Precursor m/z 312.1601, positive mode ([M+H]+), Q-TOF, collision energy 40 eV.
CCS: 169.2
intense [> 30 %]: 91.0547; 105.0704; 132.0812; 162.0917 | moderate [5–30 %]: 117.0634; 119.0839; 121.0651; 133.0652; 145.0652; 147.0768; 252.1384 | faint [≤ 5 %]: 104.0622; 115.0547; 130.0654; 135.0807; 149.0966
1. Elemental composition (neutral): C19H21NO3
2. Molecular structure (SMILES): COC(C(=O)N1CCOc2ccc(C)cc2C1)c1ccccc1
3. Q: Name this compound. 2-methoxy-1-(7-methyl-2,3,4,5-tetrahydro-1,4-benzoxazepin-4-yl)-2-phenylethan-1-one
